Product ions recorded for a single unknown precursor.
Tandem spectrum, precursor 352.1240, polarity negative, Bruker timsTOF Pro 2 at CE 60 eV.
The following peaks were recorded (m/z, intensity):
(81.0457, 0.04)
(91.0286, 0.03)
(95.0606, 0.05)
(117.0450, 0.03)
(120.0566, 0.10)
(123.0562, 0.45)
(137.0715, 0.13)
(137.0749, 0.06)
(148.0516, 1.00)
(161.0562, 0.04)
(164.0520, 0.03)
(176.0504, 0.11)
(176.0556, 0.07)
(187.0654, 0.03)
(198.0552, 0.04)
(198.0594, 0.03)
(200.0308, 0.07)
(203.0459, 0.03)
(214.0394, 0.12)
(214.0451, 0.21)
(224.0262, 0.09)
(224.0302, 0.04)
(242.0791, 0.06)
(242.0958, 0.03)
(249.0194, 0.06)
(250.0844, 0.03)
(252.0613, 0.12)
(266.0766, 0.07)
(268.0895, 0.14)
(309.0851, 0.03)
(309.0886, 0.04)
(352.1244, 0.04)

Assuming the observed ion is [M-H]-, M is 352.1240 + 1.0073 = 353.1313 Da.
Note: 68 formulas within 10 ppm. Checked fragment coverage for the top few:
C10H21ClFN9S -0.1 ppm, 89%
C18H19N5OS +0.7 ppm, 94%
C15H20FN5O2S -2.5 ppm, 89%
Highest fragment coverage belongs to C18H19N5OS, which deviates by +0.7 ppm and has RDBE 12.
Major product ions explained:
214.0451 C11H8N3S-, loss of C7H10N2O
148.0516 C7H6N3O-, loss of C11H12N2S
137.0715 C7H9N2O-, loss of C11H9N3S
123.0562 C6H7N2O-, loss of C12H11N3S
120.0566 C6H6N3-, loss of C12H12N2OS
117.0450 C7H5N2-, loss of C11H13N3OS
95.0606 C5H7N2-, loss of C13H11N3OS
81.0457 C4H5N2-, loss of C14H13N3OS
Verdict: C1c2sc3ncnc(N4Cc5nc(C)nc(O)c5C4)c3c2CCC1C (formula C18H19N5OS).
